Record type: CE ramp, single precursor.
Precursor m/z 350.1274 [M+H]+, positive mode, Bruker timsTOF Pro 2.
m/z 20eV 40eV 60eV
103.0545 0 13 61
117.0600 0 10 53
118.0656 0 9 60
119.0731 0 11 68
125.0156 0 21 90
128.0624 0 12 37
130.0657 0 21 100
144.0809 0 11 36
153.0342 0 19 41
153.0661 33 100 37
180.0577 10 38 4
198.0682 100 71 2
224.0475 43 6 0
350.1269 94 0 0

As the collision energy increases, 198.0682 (C10H13ClNO+) gives way to 130.0657 (C9H8N+) as the dominant ion.
Which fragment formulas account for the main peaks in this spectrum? 224.0475 C11H11ClNO2+; 198.0682 C10H13ClNO+; 180.0577 C10H11ClN+; 153.0661 C7H9N2O2+; 144.0809 C10H10N+; 130.0657 C9H8N+; 128.0624 C10H8+; 125.0156 C7H6Cl+. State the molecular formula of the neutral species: C17H20ClN3O3. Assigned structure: CC(C)c1cc(NC(=O)N2CCOC(c3cccc(Cl)c3)C2)no1.
